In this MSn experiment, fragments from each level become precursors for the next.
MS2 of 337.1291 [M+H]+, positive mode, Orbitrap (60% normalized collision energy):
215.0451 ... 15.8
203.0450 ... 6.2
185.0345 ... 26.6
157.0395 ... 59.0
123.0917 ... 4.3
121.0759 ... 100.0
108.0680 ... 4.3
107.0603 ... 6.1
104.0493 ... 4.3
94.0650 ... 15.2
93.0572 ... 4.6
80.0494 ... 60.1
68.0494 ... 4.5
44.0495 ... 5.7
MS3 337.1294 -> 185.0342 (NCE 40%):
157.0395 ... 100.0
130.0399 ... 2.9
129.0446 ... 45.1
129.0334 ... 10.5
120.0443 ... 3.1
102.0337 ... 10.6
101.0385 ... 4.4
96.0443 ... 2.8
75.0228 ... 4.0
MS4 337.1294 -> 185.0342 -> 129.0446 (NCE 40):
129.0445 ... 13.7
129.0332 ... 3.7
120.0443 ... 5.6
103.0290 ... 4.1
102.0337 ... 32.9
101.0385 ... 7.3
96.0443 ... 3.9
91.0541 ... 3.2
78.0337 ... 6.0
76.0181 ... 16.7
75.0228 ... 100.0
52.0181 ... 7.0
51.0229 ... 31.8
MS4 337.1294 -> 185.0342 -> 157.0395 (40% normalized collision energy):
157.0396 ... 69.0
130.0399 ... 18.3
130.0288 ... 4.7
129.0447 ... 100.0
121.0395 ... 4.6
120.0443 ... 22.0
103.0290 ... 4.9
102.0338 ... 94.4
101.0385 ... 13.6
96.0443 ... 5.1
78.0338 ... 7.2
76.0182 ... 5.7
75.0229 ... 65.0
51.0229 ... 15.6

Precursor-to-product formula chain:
C18H17N4O3+ -(C8H12N2O)-> C10H5N2O2+ -(C2O2)-> C8H5N2+
C18H17N4O3+ -(C8H12N2O)-> C10H5N2O2+ -(CO)-> C9H5N2O+
Q: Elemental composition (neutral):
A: C18H16N4O3
Q: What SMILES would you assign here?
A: CN(Cc1ccncc1)C(=O)c1cn[nH]c1-c1ccc2c(c1)OCO2
